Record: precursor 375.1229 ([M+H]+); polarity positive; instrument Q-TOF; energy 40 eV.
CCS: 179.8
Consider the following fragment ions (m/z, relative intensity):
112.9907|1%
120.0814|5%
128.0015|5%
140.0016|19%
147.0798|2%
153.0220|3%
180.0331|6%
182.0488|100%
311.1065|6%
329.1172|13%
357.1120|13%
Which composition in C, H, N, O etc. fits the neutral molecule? C18H19ClN4O3. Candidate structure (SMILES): CC(C(=O)O)c1cccc(NC(=O)c2nc(N3CCCC3)ncc2Cl)c1.
